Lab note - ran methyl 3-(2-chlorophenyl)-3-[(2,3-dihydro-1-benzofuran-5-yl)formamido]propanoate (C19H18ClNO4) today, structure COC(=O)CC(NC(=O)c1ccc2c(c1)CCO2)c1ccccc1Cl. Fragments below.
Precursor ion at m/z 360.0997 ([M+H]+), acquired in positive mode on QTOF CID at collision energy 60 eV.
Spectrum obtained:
91.055|35 [C7H7+],119.050|27 [C8H7O+],147.045|100 [C9H7O2+],155.027|2 [C8H8ClO+]
